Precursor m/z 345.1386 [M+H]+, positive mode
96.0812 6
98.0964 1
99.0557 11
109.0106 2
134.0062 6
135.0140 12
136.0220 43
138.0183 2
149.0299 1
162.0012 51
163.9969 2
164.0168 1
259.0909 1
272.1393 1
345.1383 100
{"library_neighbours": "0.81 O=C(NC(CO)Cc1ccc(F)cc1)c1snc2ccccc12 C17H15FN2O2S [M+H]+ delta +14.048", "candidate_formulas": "C17H20N4O2S (+1.8 ppm), C14H27ClFO4P (-1.8 ppm), C11H23Cl2FN6O (+5.5 ppm); 72 CHNOPSFCl formulas within 10 ppm", "formula": "C17H20N4O2S", "smiles": "O=C1NCCN1CC1CCN(C(=O)c2cc3ccncc3s2)CC1", "instrument": "Bruker timsTOF Pro 2", "collision_energy": "stepped 20/40/60 eV", "ccs": "184.0"}
